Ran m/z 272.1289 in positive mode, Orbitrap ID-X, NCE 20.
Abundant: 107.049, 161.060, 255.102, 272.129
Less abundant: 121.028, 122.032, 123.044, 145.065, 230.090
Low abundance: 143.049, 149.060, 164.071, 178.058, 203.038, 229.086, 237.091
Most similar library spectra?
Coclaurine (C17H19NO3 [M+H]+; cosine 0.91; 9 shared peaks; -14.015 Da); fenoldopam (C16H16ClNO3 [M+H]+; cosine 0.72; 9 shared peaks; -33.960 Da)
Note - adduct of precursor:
[M+H]+
Monoisotopic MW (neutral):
271.1208
Formula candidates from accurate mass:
C9H17N7OS (+0.3 ppm), C13H18FNO4 (-1.3 ppm), C7H19FN5O3P (+2.5 ppm), C16H17NO3 (+2.9 ppm), C14H19F2NS (+3.7 ppm); 9 CHNOPSFCl formulas within 5 ppm
Based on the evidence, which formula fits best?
C16H17NO3
MS2 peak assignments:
255.102 C16H15O3+, 161.060 C10H9O2+, 145.065 C10H9O+, 123.044 C7H7O2+, 107.049 C7H7O+
Key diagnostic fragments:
107.049 = hydroxybenzyl
Ring/double-bond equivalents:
9
Identify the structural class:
Organoheterocyclic compounds > Isoquinolines and derivatives > Benzylisoquinolines
SMILES:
Oc1ccc(CC2NCCc3cc(O)c(O)cc32)cc1
Any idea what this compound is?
Norcoclaurine
It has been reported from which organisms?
Gnetum parvifolium, Nelumbo nucifera, Gnetum montanum, among others
